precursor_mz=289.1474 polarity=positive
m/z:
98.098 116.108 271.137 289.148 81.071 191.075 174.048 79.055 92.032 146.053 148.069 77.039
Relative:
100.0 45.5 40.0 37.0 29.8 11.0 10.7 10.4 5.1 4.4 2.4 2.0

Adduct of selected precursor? [M+H]+. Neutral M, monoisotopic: 288.1398. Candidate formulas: C13H22FN2O2P (-0.6 ppm), C12H18F2N4O2 (+1.2 ppm), C15H20N4S (-2.6 ppm), C11H22F2O6 (+5.8 ppm); 20 CHNOPSFCl formulas within 10 ppm. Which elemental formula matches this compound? C12H18F2N4O2. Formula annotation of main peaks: 271.137 C12H17F2N4O+, 191.075 C6H9F2N4O+, 116.108 C6H14NO+, 98.098 C6H12N+, 81.071 C6H9+. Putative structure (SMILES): n1(CC(F)F)cc(NC(=O)NC2CCCCC2O)cn1. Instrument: Bruker timsTOF Pro 2. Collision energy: stepped 20/40/60 eV. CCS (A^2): 164.3.
